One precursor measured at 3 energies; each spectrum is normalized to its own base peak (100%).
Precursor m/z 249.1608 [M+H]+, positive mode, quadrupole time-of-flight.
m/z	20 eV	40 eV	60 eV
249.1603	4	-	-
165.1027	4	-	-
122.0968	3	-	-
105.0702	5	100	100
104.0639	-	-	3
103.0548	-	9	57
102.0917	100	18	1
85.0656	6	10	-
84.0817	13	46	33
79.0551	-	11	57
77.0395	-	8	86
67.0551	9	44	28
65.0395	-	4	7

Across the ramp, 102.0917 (C5H12NO+) is the base peak at the low end and 105.0702 (C8H9+) at the high end.
Major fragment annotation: 105.0702 C8H9+; 103.0548 C8H7+; 102.0917 C5H12NO+; 84.0817 C5H10N+; 79.0551 C6H7+; 77.0395 C6H5+; 67.0551 C5H7+
Which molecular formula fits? C14H20N2O2
Output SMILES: C1CCC1(CO)NC(=O)NCCc1ccccc1
